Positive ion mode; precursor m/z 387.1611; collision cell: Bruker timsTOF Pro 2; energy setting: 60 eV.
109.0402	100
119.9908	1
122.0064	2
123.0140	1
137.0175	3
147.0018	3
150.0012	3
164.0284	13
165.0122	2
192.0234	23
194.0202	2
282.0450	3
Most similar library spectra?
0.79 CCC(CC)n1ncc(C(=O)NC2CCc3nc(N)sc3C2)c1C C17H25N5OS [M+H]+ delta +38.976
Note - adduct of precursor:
[M+H]+
Write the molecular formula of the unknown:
C18H22N6O2S
Parent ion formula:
C18H23N6O2S+
Note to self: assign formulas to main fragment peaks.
282.0450 C13H8N5OS+, 192.0234 C8H6N3OS+, 164.0284 C7H6N3S+, 147.0018 C7H3N2S+, 109.0402 C5H5N2O+
Suggested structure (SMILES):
CCC(CC)n1nc(C)cc1C(=O)Nc1nc(-c2c[nH]c(C(N)=O)c2)cs1
